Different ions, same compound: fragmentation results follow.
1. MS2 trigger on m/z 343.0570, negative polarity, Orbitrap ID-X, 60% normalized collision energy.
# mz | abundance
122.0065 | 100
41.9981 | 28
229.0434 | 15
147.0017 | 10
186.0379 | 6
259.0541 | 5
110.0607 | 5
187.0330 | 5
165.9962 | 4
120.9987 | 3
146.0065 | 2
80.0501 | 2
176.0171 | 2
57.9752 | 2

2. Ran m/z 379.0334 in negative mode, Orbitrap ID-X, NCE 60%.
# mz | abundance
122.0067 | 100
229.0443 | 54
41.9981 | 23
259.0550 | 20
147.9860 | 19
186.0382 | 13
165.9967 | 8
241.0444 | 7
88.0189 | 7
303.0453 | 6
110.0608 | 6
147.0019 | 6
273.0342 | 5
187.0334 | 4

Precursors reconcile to 344.0643 from 343.0570 as [M-H]-, 344.0640 from 379.0334 as [M+Cl]-.
Question: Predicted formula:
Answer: C14H14F2N2O4S
Question: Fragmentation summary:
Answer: from the [M+Cl]- precursor, 259.0550 C13H11N2O2S-, 229.0443 C12H9N2OS-, 147.9860 C7H2NOS-, 122.0067 C6H4NS-, 41.9981 CNO-
Question: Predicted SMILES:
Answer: O=C(NC1CCOCCC1(F)F)c1cc2sc(C(=O)O)cc2[nH]1
